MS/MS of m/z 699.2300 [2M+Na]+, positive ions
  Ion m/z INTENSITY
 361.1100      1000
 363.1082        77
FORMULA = C18H18N4OS
FRAGMENTS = 361.1100 C18H18N4NaOS+
INSTRUMENT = Bruker timsTOF Pro 2
COLLISION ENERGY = 20 eV
CCS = 267.9
